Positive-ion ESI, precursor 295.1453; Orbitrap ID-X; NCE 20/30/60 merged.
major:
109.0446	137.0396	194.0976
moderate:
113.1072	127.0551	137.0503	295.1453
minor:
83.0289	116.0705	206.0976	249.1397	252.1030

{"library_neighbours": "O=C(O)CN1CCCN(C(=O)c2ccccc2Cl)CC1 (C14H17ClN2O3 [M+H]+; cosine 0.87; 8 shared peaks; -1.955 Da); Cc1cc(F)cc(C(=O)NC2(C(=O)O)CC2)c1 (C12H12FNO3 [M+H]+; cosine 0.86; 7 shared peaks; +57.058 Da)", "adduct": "[M+H]+", "formula": "C15H19FN2O3", "smiles": "Cc1cc(C(=O)N2CCCN(CC(=O)O)CC2)ccc1F"}
